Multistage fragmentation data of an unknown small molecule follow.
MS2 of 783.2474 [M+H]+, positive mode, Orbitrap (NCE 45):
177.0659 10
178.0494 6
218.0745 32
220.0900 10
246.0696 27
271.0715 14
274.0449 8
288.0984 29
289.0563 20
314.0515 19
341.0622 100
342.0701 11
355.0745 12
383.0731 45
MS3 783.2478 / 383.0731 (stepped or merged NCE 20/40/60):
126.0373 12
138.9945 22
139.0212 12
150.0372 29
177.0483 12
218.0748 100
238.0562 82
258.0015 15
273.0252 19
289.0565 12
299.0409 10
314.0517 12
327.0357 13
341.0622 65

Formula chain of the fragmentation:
C39H40ClN8O6S+, minus C20H24N4O5 gives C19H16ClN4OS+
Q: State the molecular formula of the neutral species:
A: C39H39ClN8O6S
Q: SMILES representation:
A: Cc1sc2c(c1C)C(c1ccc(Cl)cc1)=NC(CC(=O)NCCCCCC(=O)NCc1cccc3c1C(=O)N(C1CCC(=O)NC1=O)C3=O)c1nnc(C)n1-2
Q: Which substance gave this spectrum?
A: PROTAC BET Degrader-10
